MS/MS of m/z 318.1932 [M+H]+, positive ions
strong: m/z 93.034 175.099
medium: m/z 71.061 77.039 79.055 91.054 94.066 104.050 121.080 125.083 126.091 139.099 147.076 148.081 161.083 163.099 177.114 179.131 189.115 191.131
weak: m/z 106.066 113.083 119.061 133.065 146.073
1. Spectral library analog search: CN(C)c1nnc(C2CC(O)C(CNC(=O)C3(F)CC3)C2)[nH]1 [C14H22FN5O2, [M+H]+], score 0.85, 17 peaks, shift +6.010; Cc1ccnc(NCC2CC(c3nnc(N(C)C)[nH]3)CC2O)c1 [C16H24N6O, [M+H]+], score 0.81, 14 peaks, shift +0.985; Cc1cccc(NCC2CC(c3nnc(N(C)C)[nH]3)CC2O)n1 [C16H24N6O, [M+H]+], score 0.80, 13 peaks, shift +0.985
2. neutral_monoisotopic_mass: 317.1852
3. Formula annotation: C16H23N5O2
4. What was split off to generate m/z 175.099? C7H13NO2
5. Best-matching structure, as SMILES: CN(C)c1nnc(C2CC(O)C(CNC(=O)C#CC3CC3)C2)[nH]1
6. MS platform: Bruker timsTOF Pro 2
7. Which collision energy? 60 eV
8. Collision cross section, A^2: 182.1
